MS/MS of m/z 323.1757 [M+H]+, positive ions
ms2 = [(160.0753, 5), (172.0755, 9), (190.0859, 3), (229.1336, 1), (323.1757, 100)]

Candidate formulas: C11H24FN6O2P (+0.6 ppm), C20H22N2O2 (+0.9 ppm), C12H26N4O4S (+2.9 ppm); 16 CHNOPSFCl formulas within 5 ppm
What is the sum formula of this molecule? C20H22N2O2
What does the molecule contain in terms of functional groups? secondary amine, benzene ring, pyridine
Give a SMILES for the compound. Cc1ccc2[nH]c(CNCCCOc3ccccc3)cc(=O)c2c1
MS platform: Orbitrap ID-X
Which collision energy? NCE 20%
